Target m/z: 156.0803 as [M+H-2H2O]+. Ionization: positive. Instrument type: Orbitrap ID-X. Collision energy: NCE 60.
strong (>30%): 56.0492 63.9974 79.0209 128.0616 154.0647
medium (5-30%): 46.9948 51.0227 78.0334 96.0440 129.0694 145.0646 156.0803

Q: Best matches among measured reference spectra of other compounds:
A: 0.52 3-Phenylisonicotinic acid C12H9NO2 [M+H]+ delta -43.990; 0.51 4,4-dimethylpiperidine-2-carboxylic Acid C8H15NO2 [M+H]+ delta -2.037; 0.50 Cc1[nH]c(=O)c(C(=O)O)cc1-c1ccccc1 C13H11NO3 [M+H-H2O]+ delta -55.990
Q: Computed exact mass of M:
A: 191.0946
Q: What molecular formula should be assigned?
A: C11H13NO2
Q: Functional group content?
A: carboxylic acid, aniline nitrogen, benzene ring, pyrrolidine
Q: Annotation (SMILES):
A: O=C(O)c1ccccc1N1CCCC1
